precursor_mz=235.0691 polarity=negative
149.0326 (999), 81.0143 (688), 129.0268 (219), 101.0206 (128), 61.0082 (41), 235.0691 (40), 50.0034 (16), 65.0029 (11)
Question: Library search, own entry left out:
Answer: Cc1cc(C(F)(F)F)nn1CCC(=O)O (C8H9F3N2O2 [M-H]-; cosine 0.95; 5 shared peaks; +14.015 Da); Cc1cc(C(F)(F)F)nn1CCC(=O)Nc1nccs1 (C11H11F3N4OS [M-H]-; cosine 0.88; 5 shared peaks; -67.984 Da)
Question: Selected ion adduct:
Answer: [M-H]-
Question: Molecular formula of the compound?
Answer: C9H11F3N2O2
Question: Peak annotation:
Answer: 149.0326 C5H4F3N2-; 129.0268 C5H3F2N2-
Question: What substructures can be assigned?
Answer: carboxylic acid, pyrazole, trifluoromethyl
Question: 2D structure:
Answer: Cc1cc(C(F)(F)F)nn1CC(C)C(=O)O
Question: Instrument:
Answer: Orbitrap ID-X, MSn scans merged into one pseudo-MS2
Question: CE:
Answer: stepped or merged NCE 20/30/40/60
